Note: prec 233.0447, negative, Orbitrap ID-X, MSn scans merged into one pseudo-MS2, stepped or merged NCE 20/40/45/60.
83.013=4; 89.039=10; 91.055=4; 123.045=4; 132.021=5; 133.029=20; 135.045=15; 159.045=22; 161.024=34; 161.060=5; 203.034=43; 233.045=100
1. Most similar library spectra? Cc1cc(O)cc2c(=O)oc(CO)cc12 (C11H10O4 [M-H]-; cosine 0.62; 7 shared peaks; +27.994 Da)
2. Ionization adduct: [M-H]-
3. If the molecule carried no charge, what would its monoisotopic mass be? 234.0528
4. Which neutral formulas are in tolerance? C7H11ClN4O3 (0.0 ppm), C6H11N4O4P (+0.8 ppm), C10H12F2O2S (-2.7 ppm), C12H10O5 (-3.6 ppm); 8 CHNOPSFCl formulas within 5 ppm
5. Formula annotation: C12H10O5
6. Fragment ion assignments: 203.034 C11H7O4-, 161.024 C9H5O3-, 159.045 C10H7O2-, 135.045 C8H7O2-, 133.029 C8H5O2-
7. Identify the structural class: Coumarins and derivatives / Hydroxycoumarins
8. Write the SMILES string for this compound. c1c(C(C)=O)c(=O)oc2cc(O)cc(CO)c12
9. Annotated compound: Armillarisin A
